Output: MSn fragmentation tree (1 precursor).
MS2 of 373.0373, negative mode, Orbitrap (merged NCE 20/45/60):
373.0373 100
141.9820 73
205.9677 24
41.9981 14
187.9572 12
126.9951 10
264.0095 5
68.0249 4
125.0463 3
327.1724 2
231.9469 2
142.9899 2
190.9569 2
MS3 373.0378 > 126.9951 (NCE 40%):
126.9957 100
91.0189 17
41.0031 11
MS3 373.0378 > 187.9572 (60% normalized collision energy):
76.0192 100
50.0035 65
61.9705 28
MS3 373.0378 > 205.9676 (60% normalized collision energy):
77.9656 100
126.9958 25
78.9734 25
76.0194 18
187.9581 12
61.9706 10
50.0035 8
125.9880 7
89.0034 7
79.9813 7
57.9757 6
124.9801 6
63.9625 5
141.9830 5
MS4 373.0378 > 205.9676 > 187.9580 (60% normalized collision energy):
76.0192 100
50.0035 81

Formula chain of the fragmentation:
C13H14ClN4O5S- -(C7H10N4O4S)-> C6H4ClO-
C13H14ClN4O5S- -(C7H11N3O3)-> C6H3ClNO2S-
C13H14ClN4O5S- -(C7H9N3O2)-> C6H5ClNO3S- -(H2O)-> C6H3ClNO2S-
Question: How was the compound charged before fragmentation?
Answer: [M-H]-
Question: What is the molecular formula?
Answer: C13H15ClN4O5S
Question: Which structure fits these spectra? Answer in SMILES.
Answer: n1(CC(=O)NS(=O)(=O)c2cc(Cl)ccc2OCCOC)cncn1
